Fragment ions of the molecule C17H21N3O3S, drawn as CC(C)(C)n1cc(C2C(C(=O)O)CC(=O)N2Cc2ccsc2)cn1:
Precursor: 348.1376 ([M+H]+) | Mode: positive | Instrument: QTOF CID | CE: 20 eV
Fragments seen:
ABUNDANT [> 30 %]:
208.072 [C9H10N3O3+] 292.075 [C13H14N3O3S+]
LESS ABUNDANT [5–30 %]:
97.011 [C5H5S+] 179.046 [C8H7N2O3+] 348.139 [C17H22N3O3S+]
LOW ABUNDANCE [≤ 5 %]:
248.086 [C12H14N3OS+] 274.066 [C13H12N3O2S+]
